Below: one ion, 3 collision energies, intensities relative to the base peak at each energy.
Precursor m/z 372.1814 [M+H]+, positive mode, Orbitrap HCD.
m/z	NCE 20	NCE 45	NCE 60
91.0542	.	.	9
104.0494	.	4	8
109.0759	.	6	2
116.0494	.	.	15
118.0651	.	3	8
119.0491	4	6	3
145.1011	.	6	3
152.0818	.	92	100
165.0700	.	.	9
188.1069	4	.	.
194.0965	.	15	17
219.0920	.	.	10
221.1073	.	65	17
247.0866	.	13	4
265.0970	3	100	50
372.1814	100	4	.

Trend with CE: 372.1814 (C22H22N5O+) dominant early, 152.0818 (C7H10N3O+) dominant late.
{"fragments": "247.0866 C16H11N2O+, 221.1073 C15H13N2+, 219.0920 C15H11N2+, 152.0818 C7H10N3O+", "formula": "C22H21N5O", "smiles": "CCc1ncn(C)c1NC(=O)c1cc(-c2ccccc2)n(-c2ccccc2)n1"}
